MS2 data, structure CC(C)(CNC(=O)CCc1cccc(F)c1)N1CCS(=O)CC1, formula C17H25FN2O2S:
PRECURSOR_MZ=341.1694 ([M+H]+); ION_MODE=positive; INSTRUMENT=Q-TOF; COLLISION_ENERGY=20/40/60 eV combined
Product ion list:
222.1299,100 = C13H17FNO+ / 341.1698,84 = C17H26FN2O2S+ / 123.0614,36 = C8H8F+ / 120.0488,20 = C4H10NOS+ / 103.0554,15 /
72.0824,13 = C4H10N+ / 109.0458,4 = C7H6F+ / 77.0402,2
CCS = 173.3
